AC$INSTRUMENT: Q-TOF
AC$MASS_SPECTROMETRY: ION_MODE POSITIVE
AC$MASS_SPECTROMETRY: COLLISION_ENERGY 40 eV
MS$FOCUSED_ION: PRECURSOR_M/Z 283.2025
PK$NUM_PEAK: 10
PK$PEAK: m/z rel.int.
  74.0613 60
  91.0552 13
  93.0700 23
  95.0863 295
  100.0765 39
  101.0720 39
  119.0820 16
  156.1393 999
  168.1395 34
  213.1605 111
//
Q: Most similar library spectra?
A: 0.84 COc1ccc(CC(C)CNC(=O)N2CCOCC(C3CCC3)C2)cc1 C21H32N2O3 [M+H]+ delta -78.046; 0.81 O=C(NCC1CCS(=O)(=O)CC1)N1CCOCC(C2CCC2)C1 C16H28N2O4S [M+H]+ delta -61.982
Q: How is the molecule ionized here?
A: [M+H]+
Q: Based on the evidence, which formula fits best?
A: C15H26N2O3
Q: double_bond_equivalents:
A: 4
Q: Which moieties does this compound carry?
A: amide
Q: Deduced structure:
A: CCCC(=O)NCC(=O)N1CCOCC2(CCCC2)C1
Q: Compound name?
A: N-(2-{7-oxa-10-azaspiro[4.6]undecan-10-yl}-2-oxoethyl)butanamide
